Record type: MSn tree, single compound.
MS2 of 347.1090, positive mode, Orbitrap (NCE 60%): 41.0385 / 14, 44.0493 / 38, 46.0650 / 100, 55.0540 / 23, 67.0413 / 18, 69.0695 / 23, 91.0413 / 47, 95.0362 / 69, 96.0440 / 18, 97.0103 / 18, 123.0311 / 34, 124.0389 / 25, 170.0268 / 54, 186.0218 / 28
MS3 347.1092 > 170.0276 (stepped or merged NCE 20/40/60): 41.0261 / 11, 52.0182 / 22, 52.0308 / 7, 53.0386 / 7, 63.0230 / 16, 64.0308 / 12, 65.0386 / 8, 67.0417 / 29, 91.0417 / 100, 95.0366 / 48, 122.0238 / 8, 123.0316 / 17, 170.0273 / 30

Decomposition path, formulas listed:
C14H23N2O4S2+ -(C7H15NO2S)-> C7H8NO2S+
Question: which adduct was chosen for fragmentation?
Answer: [M+H]+
Question: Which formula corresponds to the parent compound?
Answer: C14H22N2O4S2
Question: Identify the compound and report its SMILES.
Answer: CN(C)S(=O)(=O)c1cc(S(C)(=O)=O)ccc1NCC1CCC1
